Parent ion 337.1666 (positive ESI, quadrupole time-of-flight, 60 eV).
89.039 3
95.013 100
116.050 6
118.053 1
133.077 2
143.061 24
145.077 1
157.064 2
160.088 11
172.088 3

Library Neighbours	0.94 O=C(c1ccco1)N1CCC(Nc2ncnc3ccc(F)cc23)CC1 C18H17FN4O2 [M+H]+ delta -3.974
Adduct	[M+H]+
Formula	C19H20N4O2
Groups	amide, benzene ring, piperidine, furan, pyrimidine
Smiles	Cc1ccc2ncnc(NC3CCN(C(=O)c4ccco4)CC3)c2c1
